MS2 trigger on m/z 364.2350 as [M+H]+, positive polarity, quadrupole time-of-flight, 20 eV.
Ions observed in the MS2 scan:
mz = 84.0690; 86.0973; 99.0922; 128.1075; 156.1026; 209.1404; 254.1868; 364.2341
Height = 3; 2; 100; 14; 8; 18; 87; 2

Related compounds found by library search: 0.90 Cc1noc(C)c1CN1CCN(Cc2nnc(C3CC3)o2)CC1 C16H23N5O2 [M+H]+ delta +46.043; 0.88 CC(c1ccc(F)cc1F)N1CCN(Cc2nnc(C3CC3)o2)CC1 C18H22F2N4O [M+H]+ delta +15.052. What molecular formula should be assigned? C18H29N5O3. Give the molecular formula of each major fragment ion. 254.1868 C13H24N3O2+, 209.1404 C10H17N4O+, 156.1026 C8H14NO2+, 128.1075 C7H14NO+, 99.0922 C5H11N2+. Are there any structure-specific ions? 86.0973 = leucine/isoleucine immonium. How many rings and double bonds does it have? 7. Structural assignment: C(NC(C)=O)(C(=O)N1CCN(C)C(c2nc(C3CC3)no2)C1)C(C)CC.
